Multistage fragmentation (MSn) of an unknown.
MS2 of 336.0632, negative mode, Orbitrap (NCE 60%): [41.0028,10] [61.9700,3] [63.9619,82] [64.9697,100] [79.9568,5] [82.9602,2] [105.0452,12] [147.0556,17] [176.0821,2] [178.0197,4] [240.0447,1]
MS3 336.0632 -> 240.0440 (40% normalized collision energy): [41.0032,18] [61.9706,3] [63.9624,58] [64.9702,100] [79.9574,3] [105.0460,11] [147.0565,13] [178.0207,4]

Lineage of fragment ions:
C12H13F3N3O3S- -(C3H3F3)-> C9H10N3O3S-
Adduct: [M-H]-
Formula: C12H14F3N3O3S
Smiles: Cn1nccc1-c1ccc(CNS(=O)(=O)CCC(F)(F)F)o1
